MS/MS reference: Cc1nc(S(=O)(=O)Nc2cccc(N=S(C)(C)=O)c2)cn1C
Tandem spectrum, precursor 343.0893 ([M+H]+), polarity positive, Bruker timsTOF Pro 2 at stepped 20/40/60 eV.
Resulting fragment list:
m/z 79.0423 (I=8)
m/z 94.0530 (I=19)
m/z 101.0175 (I=8)
m/z 106.0524 (I=9)
m/z 122.0480 (I=11)
m/z 141.0484 (I=11)
m/z 143.0277 (I=9)
m/z 154.0196 (I=21)
m/z 159.0228 (I=10)
m/z 160.0875 (I=20)
m/z 169.0434 (I=29)
m/z 184.0669 (I=100)
m/z 201.1139 (I=13)
m/z 247.0211 (I=14)
m/z 265.0759 (I=51)
m/z 343.0900 (I=47)
Collision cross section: 172.1
